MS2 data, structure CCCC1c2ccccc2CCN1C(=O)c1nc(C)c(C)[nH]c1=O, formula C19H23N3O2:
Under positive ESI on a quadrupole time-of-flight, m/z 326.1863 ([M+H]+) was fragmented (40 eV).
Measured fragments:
peak_mz: 82.029,91.055,95.061,115.055,117.070,123.056,129.070,131.086,151.051,159.118,174.128,176.144
rel. int.: 3,5,7,9,100,61,2,6,21,15,3,3
annotation: -,C7H7+,C5H7N2+,C9H7+,C9H9+,C6H7N2O+,C10H9+,C10H11+,C7H7N2O2+,C12H15+,C12H16N+,C12H18N+
CCS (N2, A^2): 178.8
